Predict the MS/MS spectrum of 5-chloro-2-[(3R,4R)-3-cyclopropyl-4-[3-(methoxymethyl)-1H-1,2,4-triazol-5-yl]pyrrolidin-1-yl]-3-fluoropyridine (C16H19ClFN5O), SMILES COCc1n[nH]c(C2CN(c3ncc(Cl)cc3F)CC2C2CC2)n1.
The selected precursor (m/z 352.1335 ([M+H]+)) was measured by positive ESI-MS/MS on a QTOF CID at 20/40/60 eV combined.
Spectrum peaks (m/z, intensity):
{"msms": [[77.0395,6],[79.0551,5],[91.0547,7,"C7H7+"],[129.9859,9,"C5H2ClFN+"],[133.0640,7],[134.0720,5],[134.0970,5],[147.0123,4,"C5H5ClFN2+"],[147.0798,6],[159.0125,27,"C6H5ClFN2+"],[162.0591,4,"C9H7FN2+"],[162.1030,29,"C9H12N3+"],[174.1032,5],[194.1293,10,"C10H16N3O+"],[197.0280,26,"C9H7ClFN2+"],[209.0284,6,"C10H7ClFN2+"],[239.0749,27,"C12H13ClFN2+"],[292.1016,12],[320.1078,20,"C15H16ClFN5+"],[352.1337,100,"C16H20ClFN5O+"]]}
Ion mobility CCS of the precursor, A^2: 179.2
